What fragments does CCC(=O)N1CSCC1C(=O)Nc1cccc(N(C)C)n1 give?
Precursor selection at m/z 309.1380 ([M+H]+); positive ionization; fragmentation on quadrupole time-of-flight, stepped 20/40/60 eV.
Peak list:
strong (>30%): 88.022 309.138 291.128 144.048 150.103
medium (5-30%): 138.103 172.043 121.077
Ion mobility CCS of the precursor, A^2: 171.6
